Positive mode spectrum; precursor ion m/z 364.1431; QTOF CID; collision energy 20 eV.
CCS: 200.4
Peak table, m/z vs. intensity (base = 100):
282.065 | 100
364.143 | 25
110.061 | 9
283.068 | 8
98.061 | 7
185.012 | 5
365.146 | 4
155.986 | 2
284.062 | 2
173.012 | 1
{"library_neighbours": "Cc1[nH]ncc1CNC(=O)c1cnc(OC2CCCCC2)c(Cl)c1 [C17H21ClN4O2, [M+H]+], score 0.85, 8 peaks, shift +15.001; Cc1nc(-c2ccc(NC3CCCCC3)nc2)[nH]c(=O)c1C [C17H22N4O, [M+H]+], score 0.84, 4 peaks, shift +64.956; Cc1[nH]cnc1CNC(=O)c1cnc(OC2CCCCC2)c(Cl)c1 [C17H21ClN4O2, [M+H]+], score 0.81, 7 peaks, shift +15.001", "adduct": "[M+H]+", "candidate_formulas": "C11H22ClN9OS (+0.5 ppm), C13H19F2N5O5 (+1.1 ppm), C18H22ClN3O3 (+2.4 ppm), C14H23F5NO2P (-7.8 ppm), C23H22ClNO (-8.7 ppm); 88 CHNOPSFCl formulas within 10 ppm", "formula": "C18H22ClN3O3", "fragments": "282.065 C12H13ClN3O3+, 185.012 C7H6ClN2O2+, 110.061 C6H8NO+, 98.061 C5H8NO+", "rdbe": "9", "smiles": "Cc1noc(C)c1CNC(=O)c1cnc(OC2CCCCC2)c(Cl)c1", "name": "5-chloro-6-(cyclohexyloxy)-N-[(3,5-dimethyl-1,2-oxazol-4-yl)methyl]pyridine-3-carboxamide"}
